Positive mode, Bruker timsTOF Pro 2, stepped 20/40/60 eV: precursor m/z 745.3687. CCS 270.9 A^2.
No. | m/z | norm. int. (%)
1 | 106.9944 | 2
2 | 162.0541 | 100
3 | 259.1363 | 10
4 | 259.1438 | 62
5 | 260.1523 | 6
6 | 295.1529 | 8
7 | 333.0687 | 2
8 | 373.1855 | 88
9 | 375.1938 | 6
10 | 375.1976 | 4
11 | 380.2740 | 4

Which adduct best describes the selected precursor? [2M+H]+. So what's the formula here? C19H24N4O4. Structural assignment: COCc1nc(C2CCCCCN2C(=O)c2cccc(NC(C)=O)c2)no1.
